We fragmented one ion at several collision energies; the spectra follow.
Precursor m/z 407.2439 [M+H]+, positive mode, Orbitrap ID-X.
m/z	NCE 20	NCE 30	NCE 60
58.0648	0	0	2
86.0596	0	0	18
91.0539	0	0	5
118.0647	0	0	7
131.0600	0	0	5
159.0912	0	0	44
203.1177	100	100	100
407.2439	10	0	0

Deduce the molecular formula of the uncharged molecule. C24H30N4O2. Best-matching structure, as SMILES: C1CN(C(=Nc2ccc(C)cc2)C(=Nc2ccc(C)cc2)N2CCOCC2)CCO1. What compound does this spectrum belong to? 4-methyl-N-{2-[(4-methylphenyl)imino]-1,2-dimorpholin-4-ylethylidene}aniline.
